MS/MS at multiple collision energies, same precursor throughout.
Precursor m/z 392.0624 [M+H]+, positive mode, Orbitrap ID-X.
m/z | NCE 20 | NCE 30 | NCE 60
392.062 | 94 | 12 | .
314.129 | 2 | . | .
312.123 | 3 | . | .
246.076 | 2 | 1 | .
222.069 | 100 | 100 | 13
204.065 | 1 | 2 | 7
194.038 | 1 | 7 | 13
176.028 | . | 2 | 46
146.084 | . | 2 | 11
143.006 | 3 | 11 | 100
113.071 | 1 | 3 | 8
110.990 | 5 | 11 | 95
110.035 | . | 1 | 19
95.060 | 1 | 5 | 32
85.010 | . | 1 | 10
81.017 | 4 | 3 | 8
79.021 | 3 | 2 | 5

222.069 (C10H12N3OS+) is most intense at low collision energy but is overtaken by 143.006 (C7H5ClF+) at high collision energy.
Question: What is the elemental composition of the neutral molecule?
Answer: C18H15ClFN3O2S
Question: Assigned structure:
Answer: O=C(Cc1c(F)cccc1Cl)N1CCC(c2noc(-c3ccsc3)n2)C1
